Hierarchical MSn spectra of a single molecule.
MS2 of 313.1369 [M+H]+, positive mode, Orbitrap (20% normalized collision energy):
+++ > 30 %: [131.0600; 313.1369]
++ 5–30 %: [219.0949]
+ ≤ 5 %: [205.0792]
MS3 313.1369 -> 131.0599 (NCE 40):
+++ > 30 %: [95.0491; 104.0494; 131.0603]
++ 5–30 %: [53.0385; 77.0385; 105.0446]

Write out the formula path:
C18H21N2OS+ -(C10H14OS)-> C8H7N2+
Formula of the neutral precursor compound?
C18H20N2OS
Which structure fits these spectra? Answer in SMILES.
Cc1cccc(OCCCSCc2nc3ccccc3[nH]2)c1
